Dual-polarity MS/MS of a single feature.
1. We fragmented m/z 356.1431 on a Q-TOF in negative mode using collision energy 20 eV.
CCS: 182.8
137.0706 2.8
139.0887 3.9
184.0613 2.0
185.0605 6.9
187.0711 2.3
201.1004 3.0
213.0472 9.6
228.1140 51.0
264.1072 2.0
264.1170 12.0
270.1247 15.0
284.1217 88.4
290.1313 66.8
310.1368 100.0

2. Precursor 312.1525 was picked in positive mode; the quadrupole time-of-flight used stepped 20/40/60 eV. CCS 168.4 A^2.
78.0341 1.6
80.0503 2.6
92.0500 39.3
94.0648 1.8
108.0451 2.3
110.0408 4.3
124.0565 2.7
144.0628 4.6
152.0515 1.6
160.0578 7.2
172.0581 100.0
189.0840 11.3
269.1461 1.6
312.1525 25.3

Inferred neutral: 311.1449 from 356.1431 as [M+HCOO]-, 311.1452 from 312.1525 as [M+H]+
{"formula": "C15H19F2N3O2", "fragments": "from the [M+HCOO]- precursor, 310.1368 C15H18F2N3O2-; 290.1313 C15H17FN3O2-; 284.1217 C13H16F2N3O2-; 270.1247 C15H16N3O2-; 228.1140 C13H14N3O-", "smiles": "C#CC(NC(=O)NCc1cccnc1OCC(F)F)C(C)C"}
